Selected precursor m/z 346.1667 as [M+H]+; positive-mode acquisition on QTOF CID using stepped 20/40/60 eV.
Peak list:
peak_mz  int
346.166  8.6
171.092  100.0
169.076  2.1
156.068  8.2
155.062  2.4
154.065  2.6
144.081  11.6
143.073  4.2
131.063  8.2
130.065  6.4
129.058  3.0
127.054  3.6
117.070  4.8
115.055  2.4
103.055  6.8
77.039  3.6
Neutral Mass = 345.1590
Precursor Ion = C20H20N5O+
Fragments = 171.092 C11H11N2+; 156.068 C10H8N2+; 144.081 C10H10N+; 143.073 C10H9N+; 130.065 C9H8N+; 103.055 C8H7+; 77.039 C6H5+
Formula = C20H19N5O
Smiles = CC(NC(=O)CNc1ccc(C#N)cc1)c1cccc(-n2cccn2)c1
